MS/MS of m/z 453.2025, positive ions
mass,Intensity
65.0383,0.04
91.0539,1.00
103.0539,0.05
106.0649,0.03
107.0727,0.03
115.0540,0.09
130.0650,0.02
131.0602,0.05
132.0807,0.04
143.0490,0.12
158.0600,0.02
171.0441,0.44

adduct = [M+H]+
neutral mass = 452.1961
formula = C26H24N6O2
precursor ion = C26H25N6O2+
fragments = 143.0490 C10H7O+; 103.0539 C8H7+; 91.0539 C7H7+
diagnostic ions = 91.0539 = benzyl/tropylium
smiles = CC1=C(C(=O)Nc2ccccc2C)C(c2ccccc2OCc2ccccc2)n2nnnc2N1
name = 7-[2-(benzyloxy)phenyl]-5-methyl-N-(2-methylphenyl)-4,7-dihydrotetraazolo[1,5-a]pyrimidine-6-carboxamide
instrument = Orbitrap ID-X
collision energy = NCE 60%
